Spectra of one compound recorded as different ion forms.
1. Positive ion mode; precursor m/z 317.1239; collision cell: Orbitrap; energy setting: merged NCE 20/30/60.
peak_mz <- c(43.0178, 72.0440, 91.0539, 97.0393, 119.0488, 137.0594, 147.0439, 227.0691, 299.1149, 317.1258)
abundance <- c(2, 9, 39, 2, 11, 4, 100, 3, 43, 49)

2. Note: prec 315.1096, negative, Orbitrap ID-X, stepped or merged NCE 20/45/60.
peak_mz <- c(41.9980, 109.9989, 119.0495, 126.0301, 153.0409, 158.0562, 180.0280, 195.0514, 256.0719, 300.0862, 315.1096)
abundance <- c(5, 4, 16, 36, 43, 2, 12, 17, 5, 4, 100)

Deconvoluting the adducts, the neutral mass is 316.1166 from 317.1239 as [M+H]+; 316.1169 from 315.1096 as [M-H]-.
1. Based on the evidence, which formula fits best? C15H16N4O4
2. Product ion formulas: from the [M+H]+ precursor, 299.1149 C15H15N4O3+; 147.0439 C9H7O2+; 119.0488 C8H7O+; 91.0539 C7H7+
3. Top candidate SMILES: COc1nc(CNC(=O)c2ccc(C(C)=O)cc2)nc(OC)n1
